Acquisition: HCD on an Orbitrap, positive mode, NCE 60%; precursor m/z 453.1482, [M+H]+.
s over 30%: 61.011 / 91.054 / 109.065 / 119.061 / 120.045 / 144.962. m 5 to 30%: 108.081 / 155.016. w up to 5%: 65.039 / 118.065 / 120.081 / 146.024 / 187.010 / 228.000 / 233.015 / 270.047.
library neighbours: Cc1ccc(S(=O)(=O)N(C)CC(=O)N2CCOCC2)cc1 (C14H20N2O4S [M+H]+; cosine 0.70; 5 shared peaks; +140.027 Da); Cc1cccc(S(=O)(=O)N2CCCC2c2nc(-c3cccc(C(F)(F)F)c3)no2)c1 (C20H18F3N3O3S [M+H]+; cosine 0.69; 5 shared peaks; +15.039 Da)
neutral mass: 452.1406
formula: C24H24N2O5S
fragments: 120.045 C7H6NO+, 109.065 C7H9O+, 91.054 C7H7+
